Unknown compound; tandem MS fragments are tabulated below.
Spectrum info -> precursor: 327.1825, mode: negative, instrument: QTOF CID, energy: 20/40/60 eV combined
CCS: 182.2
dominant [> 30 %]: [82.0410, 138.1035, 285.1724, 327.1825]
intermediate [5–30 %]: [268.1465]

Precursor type [M-H]-; M(neutral) = 327.1825 + 1.0073 = 328.1898 Da.
Q: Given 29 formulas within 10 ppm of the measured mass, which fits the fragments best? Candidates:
C18H24N4O2 -0.5 ppm, 100%
C13H25ClN8 +2.2 ppm, 100%
C11H24N10S -2.5 ppm, 100%
C14H20N10 +7.7 ppm, 100%
Same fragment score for C18H24N4O2 and C14H20N10; reported formula C18H24N4O2 (error -0.5 ppm, RDBE 9).
Fragment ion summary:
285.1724 C16H21N4O-, loss of ketene (C2H2O)
268.1465 C16H18N3O-, loss of C2H5NO
138.1035 C7H12N3-, loss of C11H11NO2
82.0410 C3H4N3-, loss of C15H19NO2
Substructure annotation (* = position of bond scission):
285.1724 *NC(CC(=O)Nc1ccnn1CC(C)C)c1ccccc1
268.1465 *C(CC(=O)Nc1ccnn1CC(C)C)c1ccccc1
138.1035 *Nc1ccnn1CC(C)C
82.0410 *Nc1ccnn1*
So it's c1ccccc1C(CC(=O)Nc1ccnn1CC(C)C)NC(C)=O, which fits C18H24N4O2.
